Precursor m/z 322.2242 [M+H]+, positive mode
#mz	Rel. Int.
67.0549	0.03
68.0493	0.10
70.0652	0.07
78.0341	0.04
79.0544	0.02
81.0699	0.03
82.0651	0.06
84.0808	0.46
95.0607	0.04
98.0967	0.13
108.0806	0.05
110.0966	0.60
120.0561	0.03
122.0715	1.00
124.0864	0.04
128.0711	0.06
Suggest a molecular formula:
C16H27N5O2
Marker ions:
84.0808 = tetrahydropyridinium (piperidine type)
Unsaturation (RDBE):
6
Identify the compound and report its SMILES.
CC(C)COC(=O)N1CCC(NC2CCCn3ncnc32)CC1
Which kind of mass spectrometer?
Bruker timsTOF Pro 2
Collision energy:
60 eV
CCS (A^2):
175.4
